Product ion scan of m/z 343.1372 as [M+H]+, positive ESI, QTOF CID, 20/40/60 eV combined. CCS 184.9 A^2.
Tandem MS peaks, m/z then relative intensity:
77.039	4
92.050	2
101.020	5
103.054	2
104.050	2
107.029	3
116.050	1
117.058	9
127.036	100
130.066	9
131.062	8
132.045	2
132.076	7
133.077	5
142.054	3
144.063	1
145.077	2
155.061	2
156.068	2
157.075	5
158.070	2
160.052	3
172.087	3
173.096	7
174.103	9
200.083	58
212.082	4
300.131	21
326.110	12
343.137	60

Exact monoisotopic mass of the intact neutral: 342.1292. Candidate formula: C18H16F2N4O. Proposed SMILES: Cc1cc(NC(=O)NCc2ccc(F)c(F)c2)nn1-c1ccccc1. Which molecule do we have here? 1-[(3,4-difluorophenyl)methyl]-3-(5-methyl-1-phenyl-1H-pyrazol-3-yl)urea.
